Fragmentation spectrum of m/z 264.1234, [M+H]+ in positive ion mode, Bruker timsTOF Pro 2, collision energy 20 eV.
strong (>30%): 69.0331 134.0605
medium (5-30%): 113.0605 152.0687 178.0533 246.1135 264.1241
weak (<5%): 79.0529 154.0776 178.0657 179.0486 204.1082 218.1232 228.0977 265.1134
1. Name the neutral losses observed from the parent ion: H2O (water) to 246.1135
2. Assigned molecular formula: C14H17NO4
3. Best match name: 4-methyl-3-[2-(oxolan-3-yl)acetamido]benzoic acid
4. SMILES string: Cc1ccc(C(=O)O)cc1NC(=O)CC1CCOC1
